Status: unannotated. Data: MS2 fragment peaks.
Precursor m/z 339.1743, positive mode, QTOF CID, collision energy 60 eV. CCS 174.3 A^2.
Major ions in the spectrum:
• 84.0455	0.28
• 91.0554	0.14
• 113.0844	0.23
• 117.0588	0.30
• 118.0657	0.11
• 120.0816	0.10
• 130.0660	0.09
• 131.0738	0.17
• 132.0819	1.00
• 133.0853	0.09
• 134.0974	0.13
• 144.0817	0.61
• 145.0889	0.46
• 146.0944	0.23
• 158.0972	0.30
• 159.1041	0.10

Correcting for [M+H]+, the parent compound comes out at 339.1743 - 1.0073 = 338.1670 Da.
Formula: C17H26N2O3S, +1.8 ppm, RDBE 6 (one of 43 candidates at 10 ppm).
The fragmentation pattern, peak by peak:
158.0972 C11H12N+, loss of C6H15NO3S
145.0889 C10H11N+, loss of C7H16NO3S
144.0817 C10H10N+, loss of C7H17NO3S
132.0819 C9H10N+, loss of C8H17NO3S
117.0588 C8H7N+, loss of C9H20NO3S
Which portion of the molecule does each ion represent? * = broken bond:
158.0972 *c1ccccc1N(C)CC(*)CC
132.0819 *Cc1ccccc1N(C)C*
The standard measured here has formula C17H26N2O3S and structure CCC1CN(C)c2ccccc2CN1C(=O)CS(=O)(=O)C(C)C.
